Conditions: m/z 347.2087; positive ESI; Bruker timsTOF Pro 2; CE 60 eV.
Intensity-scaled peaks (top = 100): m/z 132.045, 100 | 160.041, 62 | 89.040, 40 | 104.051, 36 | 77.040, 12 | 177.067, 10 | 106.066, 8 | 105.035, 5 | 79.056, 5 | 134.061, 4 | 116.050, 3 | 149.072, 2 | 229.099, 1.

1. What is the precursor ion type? [M+H]+
2. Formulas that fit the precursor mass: C16H31N2O4P (-2.1 ppm), C18H26N4O3 (+2.7 ppm), C11H23FN10O2 (+7.1 ppm), C15H27F5N2O (-8.5 ppm), C23H26N2O (-8.9 ppm); 27 CHNOPSFCl formulas within 10 ppm
3. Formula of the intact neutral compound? C18H26N4O3
4. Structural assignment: NC(=O)NCc1ccc(C(=O)N2CCN(C3CCOCC3)CC2)cc1
